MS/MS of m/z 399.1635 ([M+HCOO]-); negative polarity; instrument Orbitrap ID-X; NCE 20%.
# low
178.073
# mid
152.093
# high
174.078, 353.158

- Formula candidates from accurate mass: C14H28ClFN4OS (-1.0 ppm), C19H27FO3S (-3.4 ppm), C15H18N10O (-3.4 ppm), C15H29ClFN2O2P (+3.9 ppm); 27 CHNOPSFCl formulas within 5 ppm
- Best-fit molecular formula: C15H18N10O
- Annotated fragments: 353.158 C15H17N10O-; 178.073 C7H8N5O-; 174.078 C8H8N5-; 152.093 C6H10N5-
- What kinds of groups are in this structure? urea; benzene ring
- Proposed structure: Cc1nnnn1-c1cccc(NC(=O)NC2CCc3nnnn3CC2)c1
